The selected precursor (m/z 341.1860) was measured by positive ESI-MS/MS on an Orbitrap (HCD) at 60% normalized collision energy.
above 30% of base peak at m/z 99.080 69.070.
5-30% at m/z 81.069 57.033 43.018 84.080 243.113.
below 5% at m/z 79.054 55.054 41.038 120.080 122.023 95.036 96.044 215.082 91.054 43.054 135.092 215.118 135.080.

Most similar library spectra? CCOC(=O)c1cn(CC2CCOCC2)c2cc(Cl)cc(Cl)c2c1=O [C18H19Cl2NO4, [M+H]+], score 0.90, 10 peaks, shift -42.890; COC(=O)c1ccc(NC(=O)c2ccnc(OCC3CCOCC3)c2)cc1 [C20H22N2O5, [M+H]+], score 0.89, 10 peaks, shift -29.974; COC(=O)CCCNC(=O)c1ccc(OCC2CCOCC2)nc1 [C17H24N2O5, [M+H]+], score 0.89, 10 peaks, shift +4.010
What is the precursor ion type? [M+H]+
Candidate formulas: C20H24N2O3 (+0.1 ppm), C13H30ClN4O2P (-2.3 ppm), C15H25ClN6O (+2.6 ppm), C15H24F4N2O2 (+3.9 ppm); 20 CHNOPSFCl formulas within 5 ppm
What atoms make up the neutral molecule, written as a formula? C20H24N2O3
What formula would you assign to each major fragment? 99.080 C6H11O+; 81.069 C6H9+; 69.070 C5H9+; 57.033 C3H5O+; 43.018 C2H3O+
Functional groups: amide, benzene ring, pyridine
What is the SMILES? CCN(C(=O)c1ccnc(OCC2CCOCC2)c1)c1ccccc1
